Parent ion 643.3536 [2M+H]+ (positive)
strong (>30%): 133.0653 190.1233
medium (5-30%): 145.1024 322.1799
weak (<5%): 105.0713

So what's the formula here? C21H23NO2. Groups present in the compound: amide, benzene ring. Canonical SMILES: C1(NC(=O)Cc2ccc3c(c2)CCCC3)CCOc2ccccc21. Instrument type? Bruker timsTOF Pro 2. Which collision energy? 40 eV. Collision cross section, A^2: 267.6.
